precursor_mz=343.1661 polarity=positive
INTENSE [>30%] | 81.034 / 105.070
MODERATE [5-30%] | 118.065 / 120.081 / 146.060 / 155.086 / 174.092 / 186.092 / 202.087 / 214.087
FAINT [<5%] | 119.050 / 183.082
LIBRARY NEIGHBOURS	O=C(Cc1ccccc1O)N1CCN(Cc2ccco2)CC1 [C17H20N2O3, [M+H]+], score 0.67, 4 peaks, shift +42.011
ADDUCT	[M+H]+
FORMULA	C19H22N2O4
SMILES	COCc1ccccc1CNC(=O)C1CC(=O)N(Cc2ccco2)C1
INSTRUMENT	Bruker timsTOF Pro 2
COLLISION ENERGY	40 eV
CCS	174.9
